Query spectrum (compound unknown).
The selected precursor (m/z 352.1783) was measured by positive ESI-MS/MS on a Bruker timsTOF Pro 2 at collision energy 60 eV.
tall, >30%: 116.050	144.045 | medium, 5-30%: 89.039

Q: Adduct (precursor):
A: [M+H]+
Q: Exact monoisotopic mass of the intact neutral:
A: 351.1695
Q: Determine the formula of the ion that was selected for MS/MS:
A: C19H22N5O2+
Q: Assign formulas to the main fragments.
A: 144.045 C9H6NO+; 116.050 C8H6N+
Q: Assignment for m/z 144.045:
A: C9H6NO+
Q: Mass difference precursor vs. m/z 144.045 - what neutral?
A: C10H16N4O
Q: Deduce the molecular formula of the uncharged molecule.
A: C19H21N5O2
Q: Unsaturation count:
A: 12
Q: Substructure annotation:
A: amide, methoxy, benzene ring, indole, pyrrolidine
Q: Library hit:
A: 6-[(2S,4R)-2-(3-cyclopropyl-1H-1,2,4-triazol-5-yl)-4-methoxypyrrolidine-1-carbonyl]-1H-indole
Q: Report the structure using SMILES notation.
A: c1cc2ccc(C(=O)N3CC(OC)CC3c3nc(C4CC4)n[nH]3)cc2[nH]1
